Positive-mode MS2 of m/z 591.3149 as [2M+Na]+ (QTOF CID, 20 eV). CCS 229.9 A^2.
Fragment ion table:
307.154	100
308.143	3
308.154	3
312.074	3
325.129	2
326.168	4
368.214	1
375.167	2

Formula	C16H20N4O
Rdbe	9
